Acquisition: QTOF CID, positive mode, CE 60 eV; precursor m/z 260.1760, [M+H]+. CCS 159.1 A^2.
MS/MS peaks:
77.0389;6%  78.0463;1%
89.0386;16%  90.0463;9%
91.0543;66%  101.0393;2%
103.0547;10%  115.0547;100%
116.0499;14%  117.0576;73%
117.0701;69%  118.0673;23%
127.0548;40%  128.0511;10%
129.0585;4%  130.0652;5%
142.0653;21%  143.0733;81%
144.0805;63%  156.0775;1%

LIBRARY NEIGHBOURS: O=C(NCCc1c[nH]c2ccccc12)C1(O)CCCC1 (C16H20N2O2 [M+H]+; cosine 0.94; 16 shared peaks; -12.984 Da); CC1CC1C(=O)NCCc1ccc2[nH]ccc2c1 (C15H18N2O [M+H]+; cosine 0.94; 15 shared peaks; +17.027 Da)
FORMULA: C15H21N3O
FRAGMENTS: 143.0733 C10H9N+, 117.0576 C8H7N+, 115.0547 C9H7+
DIAGNOSTIC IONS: 91.0543 = benzyl/tropylium; 77.0389 = phenyl
RDBE: 7
SMILES: CC(C)N(C)C(=O)NCCc1ccc2[nH]ccc2c1
NAME: 1-[2-(1H-indol-5-yl)ethyl]-3-methyl-3-(propan-2-yl)urea
